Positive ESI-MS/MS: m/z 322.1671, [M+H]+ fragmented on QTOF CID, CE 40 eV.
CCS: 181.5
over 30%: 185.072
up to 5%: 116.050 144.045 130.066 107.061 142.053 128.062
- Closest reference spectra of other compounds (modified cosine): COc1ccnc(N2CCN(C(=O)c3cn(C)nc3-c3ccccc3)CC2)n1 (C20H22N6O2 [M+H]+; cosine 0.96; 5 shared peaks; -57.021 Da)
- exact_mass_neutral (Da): 321.1590
- Possible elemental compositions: C18H19N5O (+2.7 ppm), C14H27NO5S (-3.6 ppm), C18H27NS2 (+4.1 ppm), C16H29Cl2NO (-8.7 ppm); 25 CHNOPSFCl formulas within 10 ppm
- Which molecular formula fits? C18H19N5O
- functional_groups: amide, benzene ring, pyrazole
- Can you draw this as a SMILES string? Cc1nn(-c2ccccc2)cc1C(=O)N(C)CCc1cnccn1
- Molecule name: N,3-dimethyl-1-phenyl-N-[2-(pyrazin-2-yl)ethyl]-1H-pyrazole-4-carboxamide
